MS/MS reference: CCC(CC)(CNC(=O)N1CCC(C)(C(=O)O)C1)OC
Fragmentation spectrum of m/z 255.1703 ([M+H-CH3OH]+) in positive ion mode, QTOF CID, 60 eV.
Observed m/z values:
84.081 = 100 / 79.055 = 17 /
69.055 = 15 / 68.051 = 14 /
95.059 = 12 / 82.066 = 10
Ion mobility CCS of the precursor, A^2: 159.3
